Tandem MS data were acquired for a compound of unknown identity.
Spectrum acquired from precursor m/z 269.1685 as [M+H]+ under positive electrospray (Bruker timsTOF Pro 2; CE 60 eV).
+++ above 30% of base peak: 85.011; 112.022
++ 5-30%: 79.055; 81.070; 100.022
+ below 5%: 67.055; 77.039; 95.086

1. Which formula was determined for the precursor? C14H25N2OS+
2. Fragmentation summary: 112.022 C5H6NS+, 100.022 C4H6NS+, 81.070 C6H9+, 79.055 C6H7+
3. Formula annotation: C14H24N2OS
4. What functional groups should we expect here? alcohol, secondary amine, thiazole
5. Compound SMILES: Cc1ncsc1CNC1CCCCC1CCCO
